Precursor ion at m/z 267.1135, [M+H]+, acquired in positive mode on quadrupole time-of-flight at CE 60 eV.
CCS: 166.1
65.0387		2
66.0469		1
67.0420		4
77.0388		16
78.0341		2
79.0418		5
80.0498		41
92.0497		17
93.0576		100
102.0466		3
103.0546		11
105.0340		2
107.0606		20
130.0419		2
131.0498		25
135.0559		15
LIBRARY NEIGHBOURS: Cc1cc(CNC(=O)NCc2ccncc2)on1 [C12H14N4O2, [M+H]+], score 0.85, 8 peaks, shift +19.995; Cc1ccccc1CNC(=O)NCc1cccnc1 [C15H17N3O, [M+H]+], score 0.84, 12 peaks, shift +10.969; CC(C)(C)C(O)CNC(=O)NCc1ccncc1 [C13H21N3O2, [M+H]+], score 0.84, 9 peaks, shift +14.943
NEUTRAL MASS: 266.1055
CANDIDATE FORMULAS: C9H14N8S (0.0 ppm), C16H14N2O2 (+2.6 ppm), C11H14F4N2O (+7.5 ppm), C11H20FO4P (-7.9 ppm); 19 CHNOPSFCl formulas within 10 ppm
FORMULA: C16H14N2O2
FRAGMENTS: 131.0498 C9H7O+, 107.0606 C6H7N2+, 93.0576 C6H7N+, 92.0497 C6H6N+, 80.0498 C5H6N+
GROUPS: amide; benzene ring; pyridine; furan
SMILES: O=C(Cc1cc2ccccc2o1)NCc1ccncc1
NAME: 2-(1-benzofuran-2-yl)-N-[(pyridin-4-yl)methyl]acetamide
